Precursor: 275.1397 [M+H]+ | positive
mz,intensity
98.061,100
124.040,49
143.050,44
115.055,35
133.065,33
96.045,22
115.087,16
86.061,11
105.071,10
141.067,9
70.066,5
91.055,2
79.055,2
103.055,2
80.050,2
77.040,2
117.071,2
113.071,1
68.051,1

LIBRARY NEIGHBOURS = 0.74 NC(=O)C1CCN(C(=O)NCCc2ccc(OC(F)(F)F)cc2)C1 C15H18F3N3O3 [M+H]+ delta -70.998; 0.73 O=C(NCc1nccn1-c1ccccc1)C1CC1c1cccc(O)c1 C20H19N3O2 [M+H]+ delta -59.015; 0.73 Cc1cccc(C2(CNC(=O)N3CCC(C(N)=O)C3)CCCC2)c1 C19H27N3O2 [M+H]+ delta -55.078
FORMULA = C15H18N2O3
FRAGMENTS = 143.050 C10H7O+, 133.065 C9H9O+, 124.040 C6H6NO2+, 115.055 C9H7+, 98.061 C5H8NO+
SMILES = NC(=O)C1CCN(C(=O)C2(O)Cc3ccccc3C2)C1
INSTRUMENT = Bruker timsTOF Pro 2
COLLISION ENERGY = 40 eV
CCS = 161.9
